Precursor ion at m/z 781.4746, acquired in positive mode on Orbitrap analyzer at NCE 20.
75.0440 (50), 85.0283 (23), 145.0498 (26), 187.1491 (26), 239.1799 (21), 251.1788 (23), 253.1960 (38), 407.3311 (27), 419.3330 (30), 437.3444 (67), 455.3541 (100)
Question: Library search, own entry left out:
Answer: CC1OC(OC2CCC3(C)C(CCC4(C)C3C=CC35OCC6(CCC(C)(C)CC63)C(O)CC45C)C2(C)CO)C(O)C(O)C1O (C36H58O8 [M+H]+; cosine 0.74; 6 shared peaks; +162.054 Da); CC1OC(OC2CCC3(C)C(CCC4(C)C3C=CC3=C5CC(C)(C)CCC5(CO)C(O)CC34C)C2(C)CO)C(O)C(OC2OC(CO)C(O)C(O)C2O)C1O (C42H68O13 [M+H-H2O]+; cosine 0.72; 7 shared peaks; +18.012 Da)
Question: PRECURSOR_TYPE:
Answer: [M+H]+
Question: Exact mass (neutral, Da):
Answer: 780.4660
Question: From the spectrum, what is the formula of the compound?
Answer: C42H68O13
Question: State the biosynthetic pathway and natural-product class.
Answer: Terpenoids; Triterpenoids; Oleanane triterpenoids
Question: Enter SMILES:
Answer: C1(O)C(OC2C(O)C(C)OC(OC3CCC4(C)C(CCC5(C)C4C=CC46OCC7(CCC(C)(C)CC74)C(O)CC56C)C3(C)CO)C2O)OC(CO)C(O)C1O
